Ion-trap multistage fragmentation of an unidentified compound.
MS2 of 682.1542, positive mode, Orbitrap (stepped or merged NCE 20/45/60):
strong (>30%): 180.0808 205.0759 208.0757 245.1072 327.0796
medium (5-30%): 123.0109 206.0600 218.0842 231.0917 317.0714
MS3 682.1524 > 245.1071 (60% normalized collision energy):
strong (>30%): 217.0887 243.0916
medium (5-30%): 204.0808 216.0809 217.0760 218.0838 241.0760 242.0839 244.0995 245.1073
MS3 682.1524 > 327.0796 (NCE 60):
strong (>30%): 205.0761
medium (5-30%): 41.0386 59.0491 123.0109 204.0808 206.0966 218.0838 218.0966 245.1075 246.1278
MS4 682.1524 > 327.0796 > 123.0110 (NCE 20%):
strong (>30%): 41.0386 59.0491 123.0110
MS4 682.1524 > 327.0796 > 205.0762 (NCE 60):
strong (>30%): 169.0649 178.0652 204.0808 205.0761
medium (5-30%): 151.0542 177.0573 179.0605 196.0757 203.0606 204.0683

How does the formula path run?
C32H32N3O10S2+ -(C15H17NO7S)-> C17H15N2O3S+ -(C14H8N2)-> C3H7O3S+
What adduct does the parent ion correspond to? [M]+
Predicted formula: C32H32N3O10S2+
SMILES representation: c1ccc2c(c1)c(C(=O)N(CCCC(=O)ON1C(=O)CCC1=O)S(=O)(=O)c1ccc(C)cc1)c1ccccc1[n+]2CCCS(=O)(=O)O
